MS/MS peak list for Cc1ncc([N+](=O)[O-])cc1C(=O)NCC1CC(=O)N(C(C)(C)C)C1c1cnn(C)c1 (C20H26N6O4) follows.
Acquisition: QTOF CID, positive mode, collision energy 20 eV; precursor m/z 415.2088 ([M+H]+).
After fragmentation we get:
<mz>83.062 161.072 166.098 178.098 222.161 234.161 342.121 359.147 415.209</mz>
<intensity>2 4 10 100 7 51 3 8 6</intensity>
CCS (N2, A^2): 203.0
